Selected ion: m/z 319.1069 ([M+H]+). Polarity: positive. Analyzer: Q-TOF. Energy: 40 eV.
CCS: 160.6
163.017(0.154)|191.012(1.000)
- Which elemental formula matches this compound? C14H14F4N2O2
- Major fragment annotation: 191.012 C8H3F4O+
- What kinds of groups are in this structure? amide; benzene ring; pyrrolidine; trifluoromethyl; aryl fluoride
- Annotated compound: (3S,4S)-1-[4-fluoro-2-(trifluoromethyl)benzoyl]-4-methylpyrrolidine-3-carboxamide
- Canonical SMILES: CC1CN(C(=O)c2ccc(F)cc2C(F)(F)F)CC1C(N)=O
